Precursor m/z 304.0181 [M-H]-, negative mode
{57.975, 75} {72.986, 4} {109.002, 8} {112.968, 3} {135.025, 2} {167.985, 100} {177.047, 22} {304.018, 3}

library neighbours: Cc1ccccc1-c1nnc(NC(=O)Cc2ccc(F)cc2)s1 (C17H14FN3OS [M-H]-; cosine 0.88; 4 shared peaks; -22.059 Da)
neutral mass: 305.0246
formula: C11H7F4N3OS
fragments: 167.985 C3HF3N3S-
rdbe: 8
smiles: O=C(Cc1ccc(F)cc1)Nc1nnc(C(F)(F)F)s1
instrument: Orbitrap ID-X
collision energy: NCE 45
